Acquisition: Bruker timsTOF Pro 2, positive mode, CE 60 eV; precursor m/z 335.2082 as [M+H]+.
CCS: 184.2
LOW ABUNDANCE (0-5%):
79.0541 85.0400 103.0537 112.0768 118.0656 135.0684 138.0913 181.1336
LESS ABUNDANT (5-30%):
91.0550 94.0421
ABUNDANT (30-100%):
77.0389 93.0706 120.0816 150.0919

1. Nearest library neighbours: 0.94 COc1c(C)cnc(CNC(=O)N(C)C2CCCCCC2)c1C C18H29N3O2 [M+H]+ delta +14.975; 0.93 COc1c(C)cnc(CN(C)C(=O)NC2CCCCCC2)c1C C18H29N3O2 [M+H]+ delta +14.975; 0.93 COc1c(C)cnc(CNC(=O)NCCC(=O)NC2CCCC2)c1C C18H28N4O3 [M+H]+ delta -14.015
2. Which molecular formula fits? C17H26N4O3
3. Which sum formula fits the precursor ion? C17H27N4O3+
4. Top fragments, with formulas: 150.0919 C9H12NO+; 120.0816 C8H10N+; 118.0656 C8H8N+; 91.0550 C7H7+
5. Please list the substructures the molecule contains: lactam, methoxy, urea, pyridine
6. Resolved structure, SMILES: CCN1CC(NC(=O)N(C)Cc2ncc(C)c(OC)c2C)CC1=O
